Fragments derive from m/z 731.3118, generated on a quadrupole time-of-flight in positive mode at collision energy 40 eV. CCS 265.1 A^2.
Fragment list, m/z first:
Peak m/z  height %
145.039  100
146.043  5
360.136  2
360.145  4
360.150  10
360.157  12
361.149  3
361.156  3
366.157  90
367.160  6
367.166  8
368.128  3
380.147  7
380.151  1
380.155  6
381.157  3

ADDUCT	[2M+H]+
FRAGMENTS	145.039 C8H5N2O+
FORMULA	C16H23N5O3S
RDBE	8
SMILES	CCN(CC)S(=O)(=O)N1CCN(C(=O)c2ccc3[nH]cnc3c2)CC1
